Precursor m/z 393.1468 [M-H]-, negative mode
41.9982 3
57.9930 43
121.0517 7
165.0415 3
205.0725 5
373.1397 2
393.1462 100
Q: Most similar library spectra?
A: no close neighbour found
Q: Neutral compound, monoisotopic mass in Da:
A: 394.1554
Q: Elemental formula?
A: C20H19FN6O2
Q: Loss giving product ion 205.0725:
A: C11H9FN2
Q: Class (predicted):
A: Quinolines and derivatives / Haloquinolines
Q: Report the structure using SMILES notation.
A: c1nc(N2CC3C(C2)C3NCc2ccc3cc(F)ccc3n2)ncc1C(=O)NO
Q: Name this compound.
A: Nanatinostat
Q: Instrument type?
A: Orbitrap ID-X, MSn scans merged into one pseudo-MS2
Q: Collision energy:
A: NCE 20/40/45/60 merged
